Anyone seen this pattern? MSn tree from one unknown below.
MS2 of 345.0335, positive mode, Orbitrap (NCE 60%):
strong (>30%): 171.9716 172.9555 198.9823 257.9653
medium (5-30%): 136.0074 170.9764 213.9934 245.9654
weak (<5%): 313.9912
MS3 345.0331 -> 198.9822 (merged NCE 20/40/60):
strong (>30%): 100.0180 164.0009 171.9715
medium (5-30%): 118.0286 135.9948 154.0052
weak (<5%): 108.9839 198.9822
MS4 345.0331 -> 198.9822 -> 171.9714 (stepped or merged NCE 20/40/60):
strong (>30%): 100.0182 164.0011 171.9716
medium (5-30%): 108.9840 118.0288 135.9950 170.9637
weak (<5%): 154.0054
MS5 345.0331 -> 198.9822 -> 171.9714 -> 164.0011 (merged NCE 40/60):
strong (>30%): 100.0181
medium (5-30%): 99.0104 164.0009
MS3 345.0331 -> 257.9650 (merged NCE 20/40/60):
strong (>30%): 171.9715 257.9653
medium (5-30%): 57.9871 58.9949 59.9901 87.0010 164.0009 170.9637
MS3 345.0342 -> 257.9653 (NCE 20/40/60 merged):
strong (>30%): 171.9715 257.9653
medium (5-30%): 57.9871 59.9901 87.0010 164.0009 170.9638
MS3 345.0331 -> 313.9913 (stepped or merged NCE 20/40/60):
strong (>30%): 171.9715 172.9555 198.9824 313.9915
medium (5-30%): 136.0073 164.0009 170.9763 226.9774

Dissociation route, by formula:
C13H15Cl2N4OS+ -(C4H9NO)-> C9H6Cl2N3S+
C13H15Cl2N4OS+ -(C4H9NO)-> C9H6Cl2N3S+
C13H15Cl2N4OS+ -(CH5N)-> C12H10Cl2N3OS+
What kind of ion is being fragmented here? [M+H]+. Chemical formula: C13H14Cl2N4OS. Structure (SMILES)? CCn1c(SCC(=O)NC)nnc1-c1ccc(Cl)cc1Cl.
